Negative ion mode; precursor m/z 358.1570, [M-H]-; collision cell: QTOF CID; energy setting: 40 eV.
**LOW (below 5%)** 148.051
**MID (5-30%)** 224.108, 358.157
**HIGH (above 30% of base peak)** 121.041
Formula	C22H21N3O2
Precursor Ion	C22H20N3O2-
Smiles	O=C(c1ccccc1CCc1ccccc1)N1CCc2nc[nH]c(=O)c2C1
